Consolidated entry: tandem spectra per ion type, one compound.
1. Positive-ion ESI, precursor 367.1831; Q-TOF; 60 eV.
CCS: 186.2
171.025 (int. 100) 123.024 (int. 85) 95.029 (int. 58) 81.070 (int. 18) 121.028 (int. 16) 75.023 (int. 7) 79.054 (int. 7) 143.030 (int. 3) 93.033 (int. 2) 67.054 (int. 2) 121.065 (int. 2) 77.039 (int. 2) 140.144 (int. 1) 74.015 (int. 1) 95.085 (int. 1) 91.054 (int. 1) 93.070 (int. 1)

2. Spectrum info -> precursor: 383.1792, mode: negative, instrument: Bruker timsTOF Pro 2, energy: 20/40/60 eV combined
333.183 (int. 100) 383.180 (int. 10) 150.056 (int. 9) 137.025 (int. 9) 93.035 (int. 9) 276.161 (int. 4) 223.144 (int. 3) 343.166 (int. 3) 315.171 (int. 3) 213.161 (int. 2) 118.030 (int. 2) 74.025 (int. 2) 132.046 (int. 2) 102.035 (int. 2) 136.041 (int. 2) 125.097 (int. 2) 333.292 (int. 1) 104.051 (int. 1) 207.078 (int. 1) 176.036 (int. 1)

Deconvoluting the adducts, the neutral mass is 384.1864 from 367.1831 as [M+H-H2O]+, 384.1865 from 383.1792 as [M-H]-.
Q: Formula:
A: C19H26F2N2O4
Q: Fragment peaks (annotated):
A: from the [M+H-H2O]+ precursor, 171.025 C8H5F2O2+; 123.024 C7H4FO+; 121.028 C7H5O2+; 95.029 C6H4F+; 81.070 C6H9+
Q: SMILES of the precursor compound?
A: c1cccc(OC(F)F)c1C(=O)NCC(=O)NCC(C)(O)C1CCCCC1
